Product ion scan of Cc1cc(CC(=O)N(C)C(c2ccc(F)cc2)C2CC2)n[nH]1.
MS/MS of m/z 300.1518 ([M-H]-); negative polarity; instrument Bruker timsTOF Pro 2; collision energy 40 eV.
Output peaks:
- Tall [>30%]: 121.0404,93.0462
- Medium [5-30%]: 95.0615,176.0876
CCS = 171.4
